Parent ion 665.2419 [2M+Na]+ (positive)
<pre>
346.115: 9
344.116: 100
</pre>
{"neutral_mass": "321.1259", "formula": "C14H19N5O2S", "precursor_ion": "C28H38N10NaO4S2+", "smiles": "c1(=O)n(C)cnn1CC(=O)NCC1CCCc2sc(C)nc21", "instrument": "Bruker timsTOF Pro 2", "collision_energy": "40 eV", "ccs": "253.8"}
